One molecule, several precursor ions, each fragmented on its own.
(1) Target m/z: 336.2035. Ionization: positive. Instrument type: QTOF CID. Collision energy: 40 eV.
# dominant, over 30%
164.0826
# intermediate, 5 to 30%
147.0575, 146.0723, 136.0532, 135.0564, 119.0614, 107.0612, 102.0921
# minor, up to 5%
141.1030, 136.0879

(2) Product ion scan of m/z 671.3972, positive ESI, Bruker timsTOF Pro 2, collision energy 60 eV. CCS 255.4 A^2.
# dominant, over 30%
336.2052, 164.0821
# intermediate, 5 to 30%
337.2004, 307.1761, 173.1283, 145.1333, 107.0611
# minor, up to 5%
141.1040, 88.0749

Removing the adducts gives 335.1962 from 336.2035 as [M+H]+; 335.1950 from 671.3972 as [2M+H]+.
Q: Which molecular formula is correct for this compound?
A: C16H25N5O3
Q: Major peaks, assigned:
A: from the [M+H]+ precursor, 164.0826 C8H10N3O+, 147.0575 C8H7N2O+, 146.0723 C8H8N3+, 135.0564 C7H7N2O+, 119.0614 C7H7N2+
Q: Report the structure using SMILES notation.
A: COCCN1CCCN(C(=O)c2cn[nH]c2C2CCNC2)CC1=O
